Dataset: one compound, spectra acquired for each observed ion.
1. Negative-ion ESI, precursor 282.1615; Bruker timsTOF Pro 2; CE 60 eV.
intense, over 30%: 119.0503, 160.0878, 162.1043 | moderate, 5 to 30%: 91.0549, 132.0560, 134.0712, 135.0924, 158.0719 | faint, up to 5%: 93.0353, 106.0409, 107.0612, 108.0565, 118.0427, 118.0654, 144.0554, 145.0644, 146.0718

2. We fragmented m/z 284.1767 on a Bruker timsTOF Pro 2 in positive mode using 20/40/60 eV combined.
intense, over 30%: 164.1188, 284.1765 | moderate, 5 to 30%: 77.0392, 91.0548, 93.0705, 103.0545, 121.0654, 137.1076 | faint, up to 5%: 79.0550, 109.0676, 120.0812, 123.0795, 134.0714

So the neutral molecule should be 283.1688 from 282.1615 as [M-H]-, 283.1694 from 284.1767 as [M+H]+.
Chemical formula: C17H21N3O. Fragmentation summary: from the [M-H]- precursor, 162.1043 C9H12N3-; 160.0878 C9H10N3-; 134.0712 C7H8N3-; 132.0560 C7H6N3-; 119.0503 C8H7O-. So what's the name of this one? 3-[(1S)-1-({5H,6H,7H,8H,9H-cyclohepta[d]pyrimidin-4-yl}amino)ethyl]phenol. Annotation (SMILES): CC(Nc1ncnc2c1CCCCC2)c1cccc(O)c1.
